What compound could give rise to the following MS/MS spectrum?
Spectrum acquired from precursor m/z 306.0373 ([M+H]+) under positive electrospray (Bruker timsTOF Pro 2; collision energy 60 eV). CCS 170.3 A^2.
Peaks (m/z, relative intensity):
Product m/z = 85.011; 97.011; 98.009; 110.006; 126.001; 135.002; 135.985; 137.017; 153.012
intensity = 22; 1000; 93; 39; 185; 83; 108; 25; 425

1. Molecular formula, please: C13H11N3O2S2
2. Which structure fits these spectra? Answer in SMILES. C(C(=O)NCc1cccs1)n1cnc2ccsc2c1=O
3. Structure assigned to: 2-{4-oxo-3H,4H-thieno[3,2-d]pyrimidin-3-yl}-N-[(thiophen-2-yl)methyl]acetamide
